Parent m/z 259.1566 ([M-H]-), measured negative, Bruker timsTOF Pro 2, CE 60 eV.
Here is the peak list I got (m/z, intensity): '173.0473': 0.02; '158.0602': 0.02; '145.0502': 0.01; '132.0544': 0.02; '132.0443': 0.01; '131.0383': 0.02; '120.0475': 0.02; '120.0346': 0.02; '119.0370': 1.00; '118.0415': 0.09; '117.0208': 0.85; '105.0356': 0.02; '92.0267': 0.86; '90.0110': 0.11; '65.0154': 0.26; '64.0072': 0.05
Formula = C14H20N4O
Smiles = CC(C)(C)C1OCCC1CNc1cnc(C#N)cn1
